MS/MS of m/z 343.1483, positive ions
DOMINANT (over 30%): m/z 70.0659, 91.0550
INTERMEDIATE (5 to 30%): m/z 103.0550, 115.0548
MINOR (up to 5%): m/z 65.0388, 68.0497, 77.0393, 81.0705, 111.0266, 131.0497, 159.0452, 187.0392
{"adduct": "[M+H]+", "neutral_mass": "342.1402", "candidate_formulas": "C19H22N2O2S (+2.4 ppm), C16H21ClF2N4 (-3.7 ppm), C16H26N2O2S2 (-7.4 ppm); 65 CHNOPSFCl formulas within 10 ppm", "formula": "C19H22N2O2S", "smiles": "C(=O)(Cc1ccccc1)N1CCCC1C(=O)NCCc1cccs1", "instrument": "Bruker timsTOF Pro 2", "collision_energy": "60 eV", "ccs": "180.0"}
